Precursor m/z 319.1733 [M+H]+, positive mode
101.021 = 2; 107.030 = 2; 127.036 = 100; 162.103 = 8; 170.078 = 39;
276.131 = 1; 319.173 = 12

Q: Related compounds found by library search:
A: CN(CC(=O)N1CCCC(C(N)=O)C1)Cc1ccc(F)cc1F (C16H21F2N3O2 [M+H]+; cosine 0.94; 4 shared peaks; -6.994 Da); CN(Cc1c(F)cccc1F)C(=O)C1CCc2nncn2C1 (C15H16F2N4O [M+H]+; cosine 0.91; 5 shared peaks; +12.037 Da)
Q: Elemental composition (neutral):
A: C17H20F2N4
Q: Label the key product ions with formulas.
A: 170.078 C9H10F2N+, 162.103 C9H12N3+, 127.036 C7H5F2+
Q: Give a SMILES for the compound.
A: c1cc(CN(C)Cc2nnc(C3CC3)n2C2CC2)cc(F)c1F
Q: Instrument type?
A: Bruker timsTOF Pro 2
Q: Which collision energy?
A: 20/40/60 eV combined
Q: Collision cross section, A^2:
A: 168.1
